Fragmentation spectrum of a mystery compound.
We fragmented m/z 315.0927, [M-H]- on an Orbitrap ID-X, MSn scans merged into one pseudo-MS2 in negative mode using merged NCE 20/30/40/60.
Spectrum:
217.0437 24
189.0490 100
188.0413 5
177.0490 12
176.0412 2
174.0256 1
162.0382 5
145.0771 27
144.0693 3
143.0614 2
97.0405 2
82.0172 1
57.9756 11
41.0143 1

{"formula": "C15H16N4O2S", "smiles": "Cc1cc(NC(=O)CSc2nc3cc(C)c(C)cc3[nH]2)no1"}
